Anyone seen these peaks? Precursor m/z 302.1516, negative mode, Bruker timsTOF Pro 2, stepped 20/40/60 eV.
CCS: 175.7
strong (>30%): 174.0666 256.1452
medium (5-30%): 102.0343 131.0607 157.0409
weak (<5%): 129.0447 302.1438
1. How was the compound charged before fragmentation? [M+HCOO]-
2. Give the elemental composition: C15H19N3O
3. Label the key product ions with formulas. 256.1452 C15H18N3O-, 174.0666 C9H8N3O-, 157.0409 C9H5N2O-, 131.0607 C8H7N2-, 102.0343 C7H4N-
4. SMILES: C=CCC(CC)NC(=O)NCc1cccc(C#N)c1
